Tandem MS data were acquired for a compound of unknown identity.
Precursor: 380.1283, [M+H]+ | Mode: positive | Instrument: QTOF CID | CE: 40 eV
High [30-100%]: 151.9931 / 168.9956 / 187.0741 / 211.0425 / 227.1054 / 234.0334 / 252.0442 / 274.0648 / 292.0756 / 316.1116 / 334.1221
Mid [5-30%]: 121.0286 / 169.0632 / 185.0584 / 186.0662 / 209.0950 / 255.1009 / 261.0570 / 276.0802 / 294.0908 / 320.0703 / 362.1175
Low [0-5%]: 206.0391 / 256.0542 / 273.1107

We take [M+H]+, so the intact neutral weighs 380.1283 - 1.0073 = 379.1210 Da.
10 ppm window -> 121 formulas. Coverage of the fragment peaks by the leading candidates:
C16H19FN5O3P +0.2 ppm, 95%
C12H24F2NO8P +0.7 ppm, 96%
C15H15F2N7O3 +1.5 ppm, 91%
C15H26NO6PS -2.2 ppm, 96%
C17H21N3O5S +2.2 ppm, 100%
Consensus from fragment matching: C17H21N3O5S (+2.2 ppm error, RDBE 9).
Annotated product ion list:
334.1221 C16H20N3O3S+, loss of formic acid (or H2O + CO) (CH2O2)
316.1116 C16H18N3O2S+, loss of CH4O3
294.0908 C13H16N3O3S+, loss of C4H6O2
292.0756 C13H14N3O3S+, loss of C4H8O2
274.0648 C13H12N3O2S+, loss of C4H10O3
252.0442 C10H10N3O3S+, loss of C7H12O2
234.0334 C10H8N3O2S+, loss of C7H14O3
211.0425 C10H11O3S+, loss of C7H11N3O2
168.9956 C7H5O3S+, loss of C10H17N3O2
Annotated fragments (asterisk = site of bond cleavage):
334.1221 *C(C)(C)n1ccc(NC(=O)c2ccc(S(=O)(=O)C(C)C)cc2)n1
294.0908 *n1ccc(NC(=O)c2ccc(S(=O)(=O)C(C)C)cc2)n1
292.0756 *n1ccc(NC(=O)c2ccc(S(=O)(=O)C(C)C)cc2)n1
252.0442 *n1ccc(NC(=O)c2ccc(S(*)(=O)=O)cc2)n1
Pretty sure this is OC(=O)C(C)(C)n1ccc(NC(=O)c2ccc(S(=O)(=O)C(C)C)cc2)n1 - formula checks out as C17H21N3O5S.
